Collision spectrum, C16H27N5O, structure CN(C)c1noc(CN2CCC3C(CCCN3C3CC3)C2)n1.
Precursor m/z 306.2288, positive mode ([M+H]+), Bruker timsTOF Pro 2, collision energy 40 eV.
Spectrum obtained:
+++ [>30%]: 70.065 [C4H8N+], 110.097 [C7H12N+], 112.113 [C7H14N+], 126.067 [C5H8N3O+], 136.112 [C9H14N+], 150.128 [C10H16N+]. ++ [5-30%]: 84.081 [C5H10N+], 95.086 [C7H11+], 96.081 [C6H10N+], 98.072 [C4H8N3+], 108.081 [C7H10N+], 122.096 [C8H12N+], 124.112 [C8H14N+], 134.096 [C9H12N+], 138.128 [C9H16N+], 193.170 [C12H21N2+].
CCS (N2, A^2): 181.1
